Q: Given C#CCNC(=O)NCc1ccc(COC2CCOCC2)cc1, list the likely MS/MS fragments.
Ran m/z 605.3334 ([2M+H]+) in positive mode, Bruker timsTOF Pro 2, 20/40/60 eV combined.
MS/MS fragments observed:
<pre>
93.0697 / 3 [C7H9+],
120.0810 / 18 [C8H10N+],
146.0605 / 6 [C9H8NO+],
201.1031 / 100 [C12H13N2O+],
303.1708 / 27 [C17H23N2O3+]
</pre>
Ion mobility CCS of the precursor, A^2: 242.2
